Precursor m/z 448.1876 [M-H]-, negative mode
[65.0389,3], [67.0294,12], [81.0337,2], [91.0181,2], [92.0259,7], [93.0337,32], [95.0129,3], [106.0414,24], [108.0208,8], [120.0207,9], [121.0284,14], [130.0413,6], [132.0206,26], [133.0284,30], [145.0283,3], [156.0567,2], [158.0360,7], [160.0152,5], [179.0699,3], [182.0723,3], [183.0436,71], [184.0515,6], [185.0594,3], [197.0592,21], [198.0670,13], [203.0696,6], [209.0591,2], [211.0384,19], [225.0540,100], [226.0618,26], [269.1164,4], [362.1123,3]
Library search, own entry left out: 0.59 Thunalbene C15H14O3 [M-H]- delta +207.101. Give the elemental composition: C25H27N3O5. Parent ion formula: C25H26N3O5-. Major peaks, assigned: 203.0696 C10H9N3O2-, 184.0515 C10H6N3O-, 179.0699 C8H9N3O2-, 158.0360 C8H4N3O-, 130.0413 C7H4N3-. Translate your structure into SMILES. c1(C)ccc(C2C(=C(O)c3ccc(OCCC)cc3)C(=O)C(=O)N2CCCn2ccnc2)o1. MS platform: Orbitrap ID-X. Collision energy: 60% (normalized).
